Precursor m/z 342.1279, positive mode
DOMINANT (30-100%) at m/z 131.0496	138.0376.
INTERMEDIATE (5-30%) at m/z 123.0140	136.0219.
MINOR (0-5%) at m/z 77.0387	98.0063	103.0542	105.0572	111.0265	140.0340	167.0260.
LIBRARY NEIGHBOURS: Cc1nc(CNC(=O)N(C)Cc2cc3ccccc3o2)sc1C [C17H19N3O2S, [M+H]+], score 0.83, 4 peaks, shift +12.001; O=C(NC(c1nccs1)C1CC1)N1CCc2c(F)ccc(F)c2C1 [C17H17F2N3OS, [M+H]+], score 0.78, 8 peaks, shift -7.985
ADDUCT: [M+H]+
NEUTRAL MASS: 341.1198
CANDIDATE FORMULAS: C15H17F6NO (-2.4 ppm), C18H19N3O2S (+2.4 ppm), C13H19F4N3OS (+6.2 ppm), C11H21F5NO3P (+7.9 ppm); 66 CHNOPSFCl formulas within 10 ppm
FORMULA: C18H19N3O2S
SMILES: C1CC1C(NC(=O)N(C)Cc1cc2ccccc2o1)c1nccs1
NAME: 3-[(1-benzofuran-2-yl)methyl]-1-[cyclopropyl(1,3-thiazol-2-yl)methyl]-3-methylurea
INSTRUMENT: Bruker timsTOF Pro 2
COLLISION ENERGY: 40 eV
CCS: 178.8
